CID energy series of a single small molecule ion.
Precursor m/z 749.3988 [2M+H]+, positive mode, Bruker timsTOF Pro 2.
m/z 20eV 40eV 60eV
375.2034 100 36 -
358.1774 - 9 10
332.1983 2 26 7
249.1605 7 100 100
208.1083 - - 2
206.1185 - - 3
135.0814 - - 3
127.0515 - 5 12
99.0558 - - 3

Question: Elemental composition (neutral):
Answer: C19H26N4O4
Question: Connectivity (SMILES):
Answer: Cc1cc(C)cc(OCC(=O)N2CCN(C(=O)C3(NC(N)=O)CC3)CC2)c1
